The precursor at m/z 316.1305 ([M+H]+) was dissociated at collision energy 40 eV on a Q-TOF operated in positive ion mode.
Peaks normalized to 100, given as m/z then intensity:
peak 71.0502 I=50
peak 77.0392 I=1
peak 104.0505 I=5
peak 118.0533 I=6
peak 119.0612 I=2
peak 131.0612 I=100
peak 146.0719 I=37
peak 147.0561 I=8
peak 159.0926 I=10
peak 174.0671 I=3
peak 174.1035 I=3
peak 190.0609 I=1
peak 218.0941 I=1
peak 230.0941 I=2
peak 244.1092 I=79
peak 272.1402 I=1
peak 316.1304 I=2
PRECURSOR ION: C16H18N3O4+
FRAGMENTS: 244.1092 C13H14N3O2+; 159.0926 C10H11N2+; 146.0719 C8H8N3+; 131.0612 C8H7N2+; 71.0502 C4H7O+
FORMULA: C16H17N3O4
RDBE: 10
SMILES: O=C1OCCCN1c1ccc(-c2noc(C3CCCO3)n2)cc1
